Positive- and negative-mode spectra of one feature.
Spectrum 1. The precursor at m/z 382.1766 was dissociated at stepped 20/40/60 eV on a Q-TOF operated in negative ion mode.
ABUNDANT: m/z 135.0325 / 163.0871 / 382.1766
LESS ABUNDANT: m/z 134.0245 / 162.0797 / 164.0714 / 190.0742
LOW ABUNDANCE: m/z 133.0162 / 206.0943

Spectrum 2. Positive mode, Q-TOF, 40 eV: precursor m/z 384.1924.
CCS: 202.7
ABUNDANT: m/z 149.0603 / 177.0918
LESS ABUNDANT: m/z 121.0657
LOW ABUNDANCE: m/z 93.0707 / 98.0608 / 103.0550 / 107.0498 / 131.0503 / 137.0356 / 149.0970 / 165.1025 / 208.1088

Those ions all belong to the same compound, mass 383.1839 from 382.1766 as [M-H]-; 383.1851 from 384.1924 as [M+H]+.
Formula	C21H25N3O4
Fragments	from the [M+H]+ precursor, 208.1088 C10H14N3O2+; 177.0918 C11H13O2+; 149.0603 C9H9O2+; 121.0657 C8H9O+; 103.0550 C8H7+
Smiles	CCOc1ccc2c(c1)C(NC(=O)c1c[nH]c(C(=O)N3CCCC3)c1)CCO2
